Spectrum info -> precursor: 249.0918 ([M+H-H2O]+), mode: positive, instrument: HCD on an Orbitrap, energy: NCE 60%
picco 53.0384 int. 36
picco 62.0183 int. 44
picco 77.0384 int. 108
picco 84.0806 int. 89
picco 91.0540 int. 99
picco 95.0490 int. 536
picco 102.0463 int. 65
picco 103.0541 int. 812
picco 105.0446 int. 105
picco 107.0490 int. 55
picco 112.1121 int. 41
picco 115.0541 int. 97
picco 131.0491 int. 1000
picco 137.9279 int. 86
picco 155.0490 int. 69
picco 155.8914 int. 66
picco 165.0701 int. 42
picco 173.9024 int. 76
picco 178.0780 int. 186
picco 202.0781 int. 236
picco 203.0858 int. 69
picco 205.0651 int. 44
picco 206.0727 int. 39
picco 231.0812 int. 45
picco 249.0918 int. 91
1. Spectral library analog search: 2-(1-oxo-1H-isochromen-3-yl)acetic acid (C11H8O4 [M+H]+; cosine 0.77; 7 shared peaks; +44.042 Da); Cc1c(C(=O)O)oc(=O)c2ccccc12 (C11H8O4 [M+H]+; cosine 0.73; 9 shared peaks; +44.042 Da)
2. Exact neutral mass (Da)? 266.0943
3. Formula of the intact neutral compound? C17H14O3
4. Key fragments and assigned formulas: 202.0781 C16H10+; 131.0491 C9H7O+; 103.0541 C8H7+; 95.0490 C6H7O+; 77.0384 C6H5+
5. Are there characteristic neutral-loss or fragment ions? 91.0540 = benzyl/tropylium; 77.0384 = phenyl
6. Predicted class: Hydroxycinnamic acids and derivatives
7. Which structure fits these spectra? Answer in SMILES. c1ccc(O)c(C=CC(=O)C=Cc2ccccc2O)c1
8. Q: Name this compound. 2-HBA
